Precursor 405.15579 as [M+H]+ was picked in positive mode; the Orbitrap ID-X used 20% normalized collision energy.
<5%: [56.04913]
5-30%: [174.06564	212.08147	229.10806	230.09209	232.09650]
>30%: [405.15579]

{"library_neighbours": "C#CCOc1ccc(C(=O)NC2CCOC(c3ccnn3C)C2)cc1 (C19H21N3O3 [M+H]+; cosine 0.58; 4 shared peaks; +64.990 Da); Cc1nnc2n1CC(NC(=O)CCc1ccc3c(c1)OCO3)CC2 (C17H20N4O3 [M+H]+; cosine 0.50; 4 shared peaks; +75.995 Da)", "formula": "C22H20N4O4", "fragments": "232.09650 C13H14NO3+, 229.10806 C12H13N4O+, 212.08147 C12H10N3O+, 174.06564 C9H8N3O+", "smiles": "O=C(CC1COc2ccccc2O1)N1CC(n2nc(-c3ccncc3)ccc2=O)C1"}
